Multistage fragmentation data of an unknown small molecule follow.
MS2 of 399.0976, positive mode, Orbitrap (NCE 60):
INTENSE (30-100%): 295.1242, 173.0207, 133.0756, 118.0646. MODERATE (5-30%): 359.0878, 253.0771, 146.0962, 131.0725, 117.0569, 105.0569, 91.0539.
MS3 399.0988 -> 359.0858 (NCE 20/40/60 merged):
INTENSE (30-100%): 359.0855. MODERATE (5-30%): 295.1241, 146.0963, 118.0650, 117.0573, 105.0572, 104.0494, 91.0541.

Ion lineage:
C18H18F3N2O3S+ -(F2H2)-> C18H16FN2O3S+
1. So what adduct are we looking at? [M+H]+
2. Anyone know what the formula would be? C18H17F3N2O3S
3. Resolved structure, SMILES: c1cc(NC(=O)c2ccccc2C(F)(F)F)ccc1N1CCCCS1(=O)=O
